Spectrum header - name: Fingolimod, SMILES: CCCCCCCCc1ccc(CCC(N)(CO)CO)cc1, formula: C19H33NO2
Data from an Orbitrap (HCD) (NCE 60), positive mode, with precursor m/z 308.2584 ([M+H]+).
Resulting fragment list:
41.0384 229 C3H5+
43.0541 227 C3H7+
55.0540 71 C4H7+
56.0493 53 C3H6N+
57.0696 536 C4H9+
71.0852 99 C5H11+
91.0538 551 C7H7+
105.0695 999 C8H9+
117.0695 110 C9H9+
119.0850 53 C9H11+
128.0617 243
129.0695 155 C10H9+
131.0852 107 C10H11+
142.0774 121 C11H10+
143.0853 143 C11H11+
157.1010 120 C12H13+
